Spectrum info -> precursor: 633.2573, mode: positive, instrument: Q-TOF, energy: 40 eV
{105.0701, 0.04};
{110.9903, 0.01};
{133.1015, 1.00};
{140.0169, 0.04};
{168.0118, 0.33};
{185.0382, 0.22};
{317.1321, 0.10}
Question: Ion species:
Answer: [2M+H]+
Question: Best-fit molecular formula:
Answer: C17H20N2O2S
Question: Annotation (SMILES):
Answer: CCc1ccc(C(C)NC(=O)CNC(=O)c2cccs2)cc1
